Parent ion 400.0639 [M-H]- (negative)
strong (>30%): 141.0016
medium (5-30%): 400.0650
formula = C18H15F4NO3S
fragments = 141.0016 C6H5O2S-
smiles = O=C(NC1CC(S(=O)(=O)c2ccccc2)C1)c1ccc(F)c(C(F)(F)F)c1
instrument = Bruker timsTOF Pro 2
collision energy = 20 eV
ccs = 191.0
